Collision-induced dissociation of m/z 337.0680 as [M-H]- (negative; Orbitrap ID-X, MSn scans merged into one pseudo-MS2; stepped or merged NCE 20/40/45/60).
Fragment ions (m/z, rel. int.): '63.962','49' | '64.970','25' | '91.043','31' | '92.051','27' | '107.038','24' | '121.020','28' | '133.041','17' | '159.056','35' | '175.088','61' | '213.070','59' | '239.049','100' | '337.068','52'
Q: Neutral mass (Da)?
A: 338.0759
Q: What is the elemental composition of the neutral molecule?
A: C15H18N2O3S2
Q: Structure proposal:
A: CC(C)NS(=O)(=O)c1ccc(NC(=O)Cc2cccs2)cc1
